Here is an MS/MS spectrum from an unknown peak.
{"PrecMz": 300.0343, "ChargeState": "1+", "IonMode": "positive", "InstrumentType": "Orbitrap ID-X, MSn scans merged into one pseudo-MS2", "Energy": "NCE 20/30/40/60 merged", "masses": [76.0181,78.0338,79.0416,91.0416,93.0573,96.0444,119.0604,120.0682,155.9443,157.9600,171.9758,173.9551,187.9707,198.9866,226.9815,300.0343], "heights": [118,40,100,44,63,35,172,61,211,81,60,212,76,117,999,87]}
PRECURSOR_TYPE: [M+H]+
Neutral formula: C11H14BrN3O2
Any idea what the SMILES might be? CN(C)c1ncc(Br)cc1C(=O)N1CC(O)C1
